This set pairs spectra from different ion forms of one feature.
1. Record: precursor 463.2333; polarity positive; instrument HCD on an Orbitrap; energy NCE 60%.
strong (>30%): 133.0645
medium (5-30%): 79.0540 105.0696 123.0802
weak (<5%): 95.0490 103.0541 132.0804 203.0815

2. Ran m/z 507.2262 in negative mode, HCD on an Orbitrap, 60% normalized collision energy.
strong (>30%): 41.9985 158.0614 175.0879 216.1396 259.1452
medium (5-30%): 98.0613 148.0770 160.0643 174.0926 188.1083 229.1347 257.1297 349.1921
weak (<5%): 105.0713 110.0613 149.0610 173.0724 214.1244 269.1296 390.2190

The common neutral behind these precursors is 462.2260 from 463.2333 as [M+H]+; 462.2280 from 507.2262 as [M+HCOO]-.
- State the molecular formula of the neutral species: C26H30N4O4
- Exercise: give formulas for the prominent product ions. from the [M+HCOO]- precursor, 259.1452 C15H19N2O2-; 216.1396 C14H18NO-; 175.0879 C10H11N2O-; 158.0614 C10H8NO-; 41.9985 CNO-
- Structure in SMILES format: c1(C2(C)NC(=O)NC2=O)cccc(CNC(=O)C2CCCN(C(=O)c3cc(C)cc(C)c3)C2)c1
